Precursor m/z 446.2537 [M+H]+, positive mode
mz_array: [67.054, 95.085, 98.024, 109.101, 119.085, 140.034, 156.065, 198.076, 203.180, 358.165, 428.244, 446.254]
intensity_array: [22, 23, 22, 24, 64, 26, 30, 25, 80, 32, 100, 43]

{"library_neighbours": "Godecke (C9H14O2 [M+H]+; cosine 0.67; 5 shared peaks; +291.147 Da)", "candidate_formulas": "C25H35NO6 (0.0 ppm), C19H36FN7S2 (+1.5 ppm), C20H36ClN5O4 (+1.9 ppm), C26H39NOS2 (-2.0 ppm), C23H40FNO2S2 (-4.6 ppm); 42 CHNOPSFCl formulas within 5 ppm", "formula": "C25H35NO6", "fragments": "428.244 C25H34NO5+, 203.180 C15H23+, 119.085 C9H11+", "rdbe": "9", "instrument": "Orbitrap ID-X, MSn scans merged into one pseudo-MS2", "collision_energy": "NCE 20/30/40/60 merged"}
